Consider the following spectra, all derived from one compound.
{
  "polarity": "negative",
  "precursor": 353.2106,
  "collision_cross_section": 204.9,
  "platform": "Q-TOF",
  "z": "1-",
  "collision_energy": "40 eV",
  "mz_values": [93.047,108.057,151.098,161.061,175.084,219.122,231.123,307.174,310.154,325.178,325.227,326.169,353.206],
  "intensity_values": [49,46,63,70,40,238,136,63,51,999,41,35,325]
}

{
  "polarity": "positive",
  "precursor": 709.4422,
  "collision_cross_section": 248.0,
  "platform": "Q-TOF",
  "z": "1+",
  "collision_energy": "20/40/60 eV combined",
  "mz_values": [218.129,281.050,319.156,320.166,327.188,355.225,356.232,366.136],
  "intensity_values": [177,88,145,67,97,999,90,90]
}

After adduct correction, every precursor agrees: 354.2179 from 353.2106 as [M-H]-; 354.2175 from 709.4422 as [2M+H]+.
Formula: C19H26N6O
Fragments: from the [M-H]- precursor, 325.178 C17H21N6O-; 310.154 C16H18N6O-; 231.123 C12H15N4O-; 151.098 C7H11N4-; 93.047 C5H5N2-
Smiles: CC1CN(c2ccccn2)CC1C(=O)NCc1nnc(C2CCC2)n1C
